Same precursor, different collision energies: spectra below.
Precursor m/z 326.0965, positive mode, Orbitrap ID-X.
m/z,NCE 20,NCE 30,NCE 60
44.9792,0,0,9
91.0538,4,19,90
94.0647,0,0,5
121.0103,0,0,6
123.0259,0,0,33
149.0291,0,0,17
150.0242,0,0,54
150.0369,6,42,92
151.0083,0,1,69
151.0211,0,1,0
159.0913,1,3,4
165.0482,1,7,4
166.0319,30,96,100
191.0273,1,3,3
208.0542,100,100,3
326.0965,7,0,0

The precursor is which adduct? [M+H]+
Which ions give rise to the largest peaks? 208.0542 C9H10N3OS+; 150.0242 C7H6N2S+; 123.0259 C7H7S+; 91.0538 C7H7+
Assigned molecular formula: C17H15N3O2S
What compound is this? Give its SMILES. c1ccc(CC(=O)Nc2nnc(-c3ccccc3SC)o2)cc1
